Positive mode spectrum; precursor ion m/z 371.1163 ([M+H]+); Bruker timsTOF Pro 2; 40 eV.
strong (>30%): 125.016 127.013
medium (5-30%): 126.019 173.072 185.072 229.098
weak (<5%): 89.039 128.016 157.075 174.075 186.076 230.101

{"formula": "C20H19ClN2O3", "groups": "alcohol; benzene ring; aryl chloride", "smiles": "O=c1ccc(-c2ccccc2)nn1CC(O)COCc1ccccc1Cl"}
